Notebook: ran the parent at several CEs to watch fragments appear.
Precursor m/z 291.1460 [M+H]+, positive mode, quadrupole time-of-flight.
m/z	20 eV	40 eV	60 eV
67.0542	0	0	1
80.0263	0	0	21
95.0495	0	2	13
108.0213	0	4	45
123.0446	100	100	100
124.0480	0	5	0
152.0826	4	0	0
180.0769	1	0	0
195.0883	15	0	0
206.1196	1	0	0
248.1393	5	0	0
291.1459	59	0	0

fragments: 195.0883 C8H11N4O2+; 123.0446 C7H7O2+; 95.0495 C6H7O+
formula: C14H18N4O3
smiles: Nc1nnc(C2CCCN(C(=O)c3ccoc3CC)C2)o1
